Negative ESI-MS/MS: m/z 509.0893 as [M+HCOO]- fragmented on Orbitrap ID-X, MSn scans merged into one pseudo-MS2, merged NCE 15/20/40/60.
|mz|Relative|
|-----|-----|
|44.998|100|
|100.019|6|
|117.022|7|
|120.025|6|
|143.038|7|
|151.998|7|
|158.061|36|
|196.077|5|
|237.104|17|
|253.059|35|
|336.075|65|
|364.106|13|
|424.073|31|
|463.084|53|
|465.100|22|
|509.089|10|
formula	C21H16F4N4O2S
fragments	465.100 C21H17F4N4O2S-; 463.084 C21H15F4N4O2S-; 158.061 C10H8NO-
smiles	CNC(=O)c1ccc(N2C(=S)N(c3ccc(C#N)c(C(F)(F)F)c3)C(=O)C2(C)C)cc1F
name	Enzalutamide
